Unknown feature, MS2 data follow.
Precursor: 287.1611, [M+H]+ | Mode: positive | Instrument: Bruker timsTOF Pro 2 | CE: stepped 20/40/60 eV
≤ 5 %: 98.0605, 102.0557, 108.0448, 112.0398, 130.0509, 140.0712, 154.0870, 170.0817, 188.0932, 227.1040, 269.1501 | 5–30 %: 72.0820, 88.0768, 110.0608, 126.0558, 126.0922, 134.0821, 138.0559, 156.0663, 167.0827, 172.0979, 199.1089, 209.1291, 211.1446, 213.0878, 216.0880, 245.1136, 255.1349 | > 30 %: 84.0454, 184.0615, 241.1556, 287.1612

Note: [M+H]+ assumed; M = 287.1611 - 1.0073 = 286.1538 Da.
Mass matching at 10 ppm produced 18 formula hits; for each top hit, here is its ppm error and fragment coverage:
C14H18N6O -1.3 ppm, 53%
C13H22N2O5 +3.3 ppm, 96%
C11H24F2N2O2S +4.1 ppm, 65%
C8H23ClN6O3 +6.3 ppm, 66%
Formula C13H22N2O5 matches the most product ion signal (+3.3 ppm, 4 rings plus double bonds).
Major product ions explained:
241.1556 C12H21N2O3+, loss of formic acid (or H2O + CO) (CH2O2)
216.0880 C9H14NO5+, loss of C4H9N
213.0878 C9H13N2O4+, loss of C4H10O
184.0615 C8H10NO4+, loss of C5H13NO
172.0979 C8H14NO3+, loss of C5H9NO2
138.0559 C7H8NO2+, loss of C6H15NO3
88.0768 C4H10NO+, loss of C9H13NO4
84.0454 C4H6NO+, loss of C9H17NO4
72.0820 C4H10N+, loss of C9H13NO5
Substructure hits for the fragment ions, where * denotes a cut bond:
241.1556 *C(CCOC)NC(=O)C1CC(=O)N(C(C)C)C1
216.0880 *C(=O)CC(*)C(=O)NC(CCOC)C(=O)O
88.0768 *NC(*)CCOC
72.0820 *CN(*)C(C)C
Hit: 4-methoxy-2-{[5-oxo-1-(propan-2-yl)pyrrolidin-3-yl]formamido}butanoic acid, C13H22N2O5, COCCC(NC(=O)C1CC(=O)N(C(C)C)C1)C(=O)O
